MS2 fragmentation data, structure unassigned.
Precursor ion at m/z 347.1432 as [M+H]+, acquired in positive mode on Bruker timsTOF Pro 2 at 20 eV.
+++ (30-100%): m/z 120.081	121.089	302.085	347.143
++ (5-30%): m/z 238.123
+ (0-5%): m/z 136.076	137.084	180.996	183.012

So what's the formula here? C18H22N2O3S. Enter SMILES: Cc1ccc(CN(C)C)cc1NS(=O)(=O)c1ccc2c(c1)CCO2.
